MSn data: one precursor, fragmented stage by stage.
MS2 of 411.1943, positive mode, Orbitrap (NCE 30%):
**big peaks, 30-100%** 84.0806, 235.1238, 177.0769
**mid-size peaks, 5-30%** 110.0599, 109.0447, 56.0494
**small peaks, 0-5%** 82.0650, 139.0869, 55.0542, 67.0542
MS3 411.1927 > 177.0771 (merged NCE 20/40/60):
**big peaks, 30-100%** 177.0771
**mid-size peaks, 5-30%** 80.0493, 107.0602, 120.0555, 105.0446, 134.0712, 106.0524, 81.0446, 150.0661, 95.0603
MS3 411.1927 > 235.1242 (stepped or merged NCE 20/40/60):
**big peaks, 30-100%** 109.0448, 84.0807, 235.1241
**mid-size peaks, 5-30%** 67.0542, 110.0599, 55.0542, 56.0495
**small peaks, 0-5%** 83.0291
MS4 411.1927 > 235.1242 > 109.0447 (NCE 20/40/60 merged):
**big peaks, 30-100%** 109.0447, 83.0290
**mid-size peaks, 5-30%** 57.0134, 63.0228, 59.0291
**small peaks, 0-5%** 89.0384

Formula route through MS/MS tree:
C21H24FN6O2+ -(C13H15FN2O)-> C8H9N4O+
C21H24FN6O2+ -(C8H8N4O)-> C13H16FN2O+ -(C6H10N2O)-> C7H6F+
Q: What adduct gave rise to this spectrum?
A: [M+H]+
Q: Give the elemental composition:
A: C21H23FN6O2
Q: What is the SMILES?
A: Cn1cc(-c2cnc(OC3CCN(C(=O)NCc4ccc(F)cc4)CC3)nc2)cn1
